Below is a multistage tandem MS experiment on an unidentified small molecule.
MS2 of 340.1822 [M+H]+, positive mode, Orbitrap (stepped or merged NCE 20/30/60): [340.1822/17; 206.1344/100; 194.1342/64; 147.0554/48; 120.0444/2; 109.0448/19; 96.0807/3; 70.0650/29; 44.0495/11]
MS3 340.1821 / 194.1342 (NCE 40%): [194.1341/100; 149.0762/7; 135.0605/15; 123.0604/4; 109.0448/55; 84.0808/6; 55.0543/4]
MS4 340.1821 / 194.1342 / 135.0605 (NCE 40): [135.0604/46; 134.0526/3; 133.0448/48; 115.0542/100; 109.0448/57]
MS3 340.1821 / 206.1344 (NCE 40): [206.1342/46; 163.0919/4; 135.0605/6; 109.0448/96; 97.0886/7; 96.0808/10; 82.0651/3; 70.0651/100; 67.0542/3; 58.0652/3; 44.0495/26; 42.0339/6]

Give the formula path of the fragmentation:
C20H23FN3O+, minus C8H6N2O gives C12H17FN+, minus C3H9N gives C9H8F+
C20H23FN3O+, minus C7H6N2O gives C13H17FN+
- Composition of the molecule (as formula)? C20H22FN3O
- Annotated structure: Oc1ccc2nc(CN3CCC(Cc4ccccc4F)CC3)[nH]c2c1
